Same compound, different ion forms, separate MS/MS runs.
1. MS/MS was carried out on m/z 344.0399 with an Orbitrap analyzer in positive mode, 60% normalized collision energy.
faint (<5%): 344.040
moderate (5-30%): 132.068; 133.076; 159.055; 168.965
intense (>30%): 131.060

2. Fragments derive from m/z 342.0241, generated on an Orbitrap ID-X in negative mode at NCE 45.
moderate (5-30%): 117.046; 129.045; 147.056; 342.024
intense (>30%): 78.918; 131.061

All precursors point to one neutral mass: 343.0326 from 344.0399 as [M+H]+; 343.0314 from 342.0241 as [M-H]-.
1. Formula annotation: C16H14BrN3O
2. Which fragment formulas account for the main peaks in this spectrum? from the [M-H]- precursor, 131.061 C8H7N2-; 129.045 C8H5N2-; 117.046 C7H5N2-; 78.918 Br-
3. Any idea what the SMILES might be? O=C(Cc1c[nH]c2ncccc12)NCc1cccc(Br)c1
4. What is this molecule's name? N-[(3-BROMOPHENYL)METHYL]-2-{1H-PYRROLO[2,3-B]PYRIDIN-3-YL}ACETAMIDE
